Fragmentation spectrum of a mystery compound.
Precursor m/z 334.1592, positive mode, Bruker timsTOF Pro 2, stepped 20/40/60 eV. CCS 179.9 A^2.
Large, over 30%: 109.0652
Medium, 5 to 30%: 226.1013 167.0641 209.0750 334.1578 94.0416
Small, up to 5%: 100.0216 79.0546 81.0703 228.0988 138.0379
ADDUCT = [M+H]+
FORMULA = C17H23N3O2S
SMILES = CCc1ccc(CN2CCC(NC(C)=O)(c3nc(C)cs3)C2)o1
